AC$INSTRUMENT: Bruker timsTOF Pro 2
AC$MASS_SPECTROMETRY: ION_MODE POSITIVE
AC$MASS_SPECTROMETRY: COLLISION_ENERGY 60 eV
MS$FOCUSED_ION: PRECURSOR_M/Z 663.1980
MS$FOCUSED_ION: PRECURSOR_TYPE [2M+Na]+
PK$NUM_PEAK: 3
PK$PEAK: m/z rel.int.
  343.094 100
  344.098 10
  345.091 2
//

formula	C15H17ClN4O2
